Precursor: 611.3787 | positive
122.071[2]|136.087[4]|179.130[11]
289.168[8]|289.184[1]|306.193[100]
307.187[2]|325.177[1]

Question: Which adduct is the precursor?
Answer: [2M+H]+
Question: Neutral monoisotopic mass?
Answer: 305.1852
Question: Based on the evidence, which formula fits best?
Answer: C15H23N5O2
Question: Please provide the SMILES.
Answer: NCC1CCC(C(=O)N2CCCN(c3ncccn3)CC2)O1
Question: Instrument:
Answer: Bruker timsTOF Pro 2
Question: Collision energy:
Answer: 40 eV
Question: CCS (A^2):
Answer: 240.1
